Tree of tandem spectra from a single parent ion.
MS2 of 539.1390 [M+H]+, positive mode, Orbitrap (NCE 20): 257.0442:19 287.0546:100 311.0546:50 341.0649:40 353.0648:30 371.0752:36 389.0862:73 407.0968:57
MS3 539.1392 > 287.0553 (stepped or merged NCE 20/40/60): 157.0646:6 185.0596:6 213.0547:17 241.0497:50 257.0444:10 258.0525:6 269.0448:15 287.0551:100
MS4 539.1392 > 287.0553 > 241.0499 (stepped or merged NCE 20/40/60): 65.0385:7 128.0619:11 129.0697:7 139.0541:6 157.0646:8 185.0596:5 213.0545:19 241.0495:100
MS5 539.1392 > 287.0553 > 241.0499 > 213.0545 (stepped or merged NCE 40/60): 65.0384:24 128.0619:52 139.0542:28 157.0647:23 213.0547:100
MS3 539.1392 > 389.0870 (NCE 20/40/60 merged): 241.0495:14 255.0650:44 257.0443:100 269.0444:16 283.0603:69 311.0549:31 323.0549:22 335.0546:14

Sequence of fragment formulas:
C24H27O14+ -(C9H16O8)-> C15H11O6+ -(CH2O2)-> C14H9O4+ -(CO)-> C13H9O3+
C24H27O14+ -(C5H10O5)-> C19H17O9+
FORMULA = C24H26O14
CLASS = Benzopyrans
NP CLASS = Shikimates and Phenylpropanoids; Xanthones
SMILES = O=c1c2cc(O)ccc2oc2cc(O)c(C3OC(CO)C(O)C(O)C3OC3OCC(O)(CO)C3O)c(O)c12
NAME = Sibiricaxanthone B
MAIN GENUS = Polygala
